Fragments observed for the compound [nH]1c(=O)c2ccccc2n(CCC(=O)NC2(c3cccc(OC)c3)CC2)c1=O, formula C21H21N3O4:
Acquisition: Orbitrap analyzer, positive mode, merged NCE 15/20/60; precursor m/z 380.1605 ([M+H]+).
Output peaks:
strong (>30%): 55.018 132.044 164.107 217.061
medium (5-30%): 56.049 91.054 150.055 163.050 175.050
weak (<5%): 109.064 147.080 380.160
